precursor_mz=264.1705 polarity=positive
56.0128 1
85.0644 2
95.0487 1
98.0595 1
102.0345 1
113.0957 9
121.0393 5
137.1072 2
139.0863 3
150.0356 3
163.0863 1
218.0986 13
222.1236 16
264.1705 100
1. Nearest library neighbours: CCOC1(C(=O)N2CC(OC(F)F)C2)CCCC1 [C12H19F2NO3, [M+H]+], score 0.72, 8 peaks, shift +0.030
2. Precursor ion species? [M+H]+
3. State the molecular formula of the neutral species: C14H21N3O2
4. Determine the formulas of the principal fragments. 222.1236 C11H16N3O2+; 121.0393 C6H5N2O+
5. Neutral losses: C3H6 (propene) to 222.1236
6. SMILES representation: CC(C)Nc1ccc(C(=O)NC2(C)CCOC2)cn1
7. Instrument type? Orbitrap ID-X
8. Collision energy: 20% (normalized)
